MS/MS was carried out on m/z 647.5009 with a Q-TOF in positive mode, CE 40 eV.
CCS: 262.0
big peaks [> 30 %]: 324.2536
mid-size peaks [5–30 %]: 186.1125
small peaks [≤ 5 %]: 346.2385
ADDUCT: [2M+H]+
FORMULA: C19H33NO3
GROUPS: amide
SMILES: CN(C(=O)C1OCC2COCCC21)C1CCC(C(C)(C)C)CC1
